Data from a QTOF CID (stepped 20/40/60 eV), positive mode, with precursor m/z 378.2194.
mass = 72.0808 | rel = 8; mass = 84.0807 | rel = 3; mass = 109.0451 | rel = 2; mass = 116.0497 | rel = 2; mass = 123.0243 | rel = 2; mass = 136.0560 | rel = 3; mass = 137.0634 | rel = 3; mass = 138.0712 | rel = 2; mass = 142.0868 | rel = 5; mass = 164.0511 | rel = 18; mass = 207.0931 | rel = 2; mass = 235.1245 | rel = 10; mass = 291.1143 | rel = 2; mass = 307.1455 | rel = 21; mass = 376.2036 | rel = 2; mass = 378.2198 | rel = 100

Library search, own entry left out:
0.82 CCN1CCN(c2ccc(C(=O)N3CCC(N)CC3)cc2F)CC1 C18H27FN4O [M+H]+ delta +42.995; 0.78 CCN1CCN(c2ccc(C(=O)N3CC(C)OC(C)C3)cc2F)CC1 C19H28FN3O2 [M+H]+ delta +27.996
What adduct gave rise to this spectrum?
[M+H]+
Formulas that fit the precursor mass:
C20H28FN3O3 (+1.7 ppm), C14H29FN7O2P (+4.5 ppm), C20H31ClF3N (+6.4 ppm), C18H36NO3PS (-8.6 ppm); 43 CHNOPSFCl formulas within 10 ppm
Write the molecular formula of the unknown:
C20H28FN3O3
Give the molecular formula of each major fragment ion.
307.1455 C16H20FN2O3+; 235.1245 C13H16FN2O+; 164.0511 C9H7FNO+; 142.0868 C7H12NO2+; 72.0808 C4H10N+
Anyone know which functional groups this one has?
ester, amide, methoxy, tertiary amine, aniline nitrogen, benzene ring, piperidine
Structure, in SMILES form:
c1cc(C(=O)N2CCC(C(=O)OC)CC2)cc(F)c1N1CCN(CC)CC1
